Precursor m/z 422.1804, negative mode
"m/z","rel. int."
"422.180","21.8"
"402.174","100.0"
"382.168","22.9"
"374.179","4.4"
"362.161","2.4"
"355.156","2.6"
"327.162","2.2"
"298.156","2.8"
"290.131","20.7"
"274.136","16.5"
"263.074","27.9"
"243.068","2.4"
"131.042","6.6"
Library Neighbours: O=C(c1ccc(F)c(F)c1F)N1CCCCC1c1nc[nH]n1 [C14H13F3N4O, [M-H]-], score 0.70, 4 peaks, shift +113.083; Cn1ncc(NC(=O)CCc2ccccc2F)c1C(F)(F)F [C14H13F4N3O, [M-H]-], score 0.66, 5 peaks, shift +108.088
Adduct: [M-H]-
Candidate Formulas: C20H24F3N5O2 (-1.3 ppm), C17H30F5NO3S (+2.4 ppm), C21H28F2N3O2P (-2.5 ppm), C24H32Cl2FN (-4.5 ppm); 61 CHNOPSFCl formulas within 5 ppm
Formula: C20H24F3N5O2
Fragments: 402.174 C20H22F2N5O2-, 382.168 C20H21FN5O2-, 290.131 C15H17FN3O2-
Smiles: CC1CCCCN1CC(=O)Nc1ccc(F)c(NC(=O)c2cnn(C)c2C(F)F)c1
Instrument: Orbitrap ID-X
Collision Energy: 30% (normalized)
